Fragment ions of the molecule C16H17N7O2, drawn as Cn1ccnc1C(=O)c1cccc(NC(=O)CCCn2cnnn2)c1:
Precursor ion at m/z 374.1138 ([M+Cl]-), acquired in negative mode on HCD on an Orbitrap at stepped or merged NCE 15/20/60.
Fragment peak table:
69.0201 68
109.0403 13
198.0664 5
200.0822 11
310.1310 8
338.1370 100
374.1128 17
